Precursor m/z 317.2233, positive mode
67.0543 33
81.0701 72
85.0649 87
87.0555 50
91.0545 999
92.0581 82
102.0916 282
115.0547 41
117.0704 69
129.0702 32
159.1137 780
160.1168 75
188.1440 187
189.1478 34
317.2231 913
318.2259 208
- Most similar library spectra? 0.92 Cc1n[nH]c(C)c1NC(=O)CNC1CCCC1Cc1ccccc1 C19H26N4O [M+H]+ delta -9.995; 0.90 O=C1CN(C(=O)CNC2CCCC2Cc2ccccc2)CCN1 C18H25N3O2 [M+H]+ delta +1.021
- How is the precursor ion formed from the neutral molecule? [M+H]+
- Possible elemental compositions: C16H29FN2O3 (-0.6 ppm), C12H28N8S (+0.8 ppm), C19H28N2O2 (+3.0 ppm), C16H32N2O2S (-7.7 ppm), C14H26F2N6 (-8.5 ppm); 13 CHNOPSFCl formulas within 10 ppm
- Formula: C19H28N2O2
- What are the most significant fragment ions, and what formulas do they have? 188.1440 C13H18N+, 159.1137 C7H15N2O2+, 102.0916 C5H12NO+, 91.0545 C7H7+, 85.0649 C5H9O+
- Tentative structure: O=C(CNC1CCCC1Cc1ccccc1)NC1CCOCC1
- MS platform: Bruker timsTOF Pro 2
- Collision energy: stepped 20/40/60 eV
- Collision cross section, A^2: 182.7
